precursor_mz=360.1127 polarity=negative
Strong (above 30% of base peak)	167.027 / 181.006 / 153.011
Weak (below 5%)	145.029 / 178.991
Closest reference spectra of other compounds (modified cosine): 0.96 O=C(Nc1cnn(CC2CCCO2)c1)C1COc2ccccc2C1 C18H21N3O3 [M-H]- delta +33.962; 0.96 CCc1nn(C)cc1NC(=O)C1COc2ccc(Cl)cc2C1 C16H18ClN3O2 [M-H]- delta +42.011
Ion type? [M-H]-
Neutral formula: C18H20ClN3O3
Parent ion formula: C18H19ClN3O3-
Assigned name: 6-chloro-N-{1-[(oxolan-2-yl)methyl]-1H-pyrazol-4-yl}-3,4-dihydro-2H-1-benzopyran-3-carboxamide
Please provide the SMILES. O=C(Nc1cnn(CC2CCCO2)c1)C1COc2ccc(Cl)cc2C1
Which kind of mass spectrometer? Bruker timsTOF Pro 2
Collision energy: 40 eV
CCS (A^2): 194.0
